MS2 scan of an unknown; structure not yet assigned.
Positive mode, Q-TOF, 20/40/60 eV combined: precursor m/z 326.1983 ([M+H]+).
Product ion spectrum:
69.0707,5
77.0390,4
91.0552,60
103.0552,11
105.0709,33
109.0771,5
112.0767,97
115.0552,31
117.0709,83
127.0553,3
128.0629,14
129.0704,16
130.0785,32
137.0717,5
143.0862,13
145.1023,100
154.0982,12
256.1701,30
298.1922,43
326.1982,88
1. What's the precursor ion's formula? C18H24N5O+
2. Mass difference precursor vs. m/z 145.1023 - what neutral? C7H11N5O
3. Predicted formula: C18H23N5O
4. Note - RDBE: 10
5. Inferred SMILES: CC1(c2ccccc2)CCCN1C(=O)C1CCc2nnnn2CC1
